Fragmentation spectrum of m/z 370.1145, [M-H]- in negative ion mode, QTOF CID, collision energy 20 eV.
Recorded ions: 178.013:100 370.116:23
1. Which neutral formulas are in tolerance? C12H17F4N5O4 (+0.3 ppm), C18H18FN5OS (+0.5 ppm), C17H17N5O5 (-3.2 ppm), C13H21N7O2S2 (+5.3 ppm), C10H14F5N9O (-6.4 ppm); 98 CHNOPSFCl formulas within 10 ppm
2. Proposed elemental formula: C18H18FN5OS
3. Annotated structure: CC(NC(=O)c1cnc(-c2ccccc2F)s1)c1nnc2n1CCCC2
